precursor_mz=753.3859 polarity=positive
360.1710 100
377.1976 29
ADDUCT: [2M+H]+
FORMULA: C22H24N4O2
FRAGMENTS: 377.1976 C22H25N4O2+; 360.1710 C22H22N3O2+
RDBE: 13
SMILES: C(C(=O)N1CCCCCC1c1ccncc1)n1cc(C(N)=O)c2ccccc21
INSTRUMENT: Bruker timsTOF Pro 2
COLLISION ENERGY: 40 eV
CCS: 263.8
